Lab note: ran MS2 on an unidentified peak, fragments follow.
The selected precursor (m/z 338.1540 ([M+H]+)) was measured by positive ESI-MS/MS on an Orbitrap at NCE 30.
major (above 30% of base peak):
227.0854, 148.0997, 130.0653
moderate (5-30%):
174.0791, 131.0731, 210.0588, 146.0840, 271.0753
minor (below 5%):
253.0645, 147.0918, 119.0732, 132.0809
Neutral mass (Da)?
337.1460
State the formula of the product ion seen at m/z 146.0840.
C9H10N2+
What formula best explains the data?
C16H23N3O3S
Deduced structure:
CS(=O)(=O)Nc1cccc2c1CCN(C(=O)NCC1CCC1)C2
